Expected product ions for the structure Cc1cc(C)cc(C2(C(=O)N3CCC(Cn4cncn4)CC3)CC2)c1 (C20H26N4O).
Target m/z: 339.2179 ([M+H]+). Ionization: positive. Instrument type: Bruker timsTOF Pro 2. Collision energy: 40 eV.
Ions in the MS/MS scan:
# m/z	相対強度	帰属
145.1018	100	C11H13+
130.0784	22	C10H10+
105.0706	16	C8H9+
117.0706	8	C9H9+
143.0863	5	C11H11+
129.0704	5	C10H9+
91.0549	3	C7H7+
115.0549	3	C9H7+
Collision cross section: 181.9
